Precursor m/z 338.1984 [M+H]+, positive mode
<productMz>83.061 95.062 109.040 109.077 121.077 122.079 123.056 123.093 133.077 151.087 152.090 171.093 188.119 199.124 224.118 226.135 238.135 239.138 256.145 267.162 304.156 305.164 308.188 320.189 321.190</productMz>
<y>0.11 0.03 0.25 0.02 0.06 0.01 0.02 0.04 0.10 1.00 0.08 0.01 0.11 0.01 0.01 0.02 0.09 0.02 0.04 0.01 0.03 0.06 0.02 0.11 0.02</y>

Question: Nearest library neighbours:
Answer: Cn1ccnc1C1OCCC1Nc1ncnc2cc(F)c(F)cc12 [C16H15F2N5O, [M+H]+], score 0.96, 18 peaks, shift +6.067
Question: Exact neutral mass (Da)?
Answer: 337.1903
Question: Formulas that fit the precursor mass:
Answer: C11H25ClFN9 (+1.7 ppm), C19H23N5O (+2.6 ppm), C18H28ClN3O (-2.9 ppm), C11H27N7O3S (+4.5 ppm); 22 CHNOPSFCl formulas within 10 ppm
Question: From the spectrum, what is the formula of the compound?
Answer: C19H23N5O
Question: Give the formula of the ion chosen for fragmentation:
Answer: C19H24N5O+
Question: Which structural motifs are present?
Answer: benzene ring, imidazole, pyrimidine
Question: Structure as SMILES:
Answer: CC(C)c1ccc2ncnc(NC3CCOC3c3nccn3C)c2c1
Question: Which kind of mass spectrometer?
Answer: Bruker timsTOF Pro 2
Question: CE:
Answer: 40 eV
Question: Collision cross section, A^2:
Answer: 183.7
